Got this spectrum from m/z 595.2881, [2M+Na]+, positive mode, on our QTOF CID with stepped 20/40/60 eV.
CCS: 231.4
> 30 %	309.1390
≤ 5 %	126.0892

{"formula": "C14H20F2N2O2", "smiles": "C(CO)(NC(=O)NCCc1cccc(F)c1F)C(C)C"}
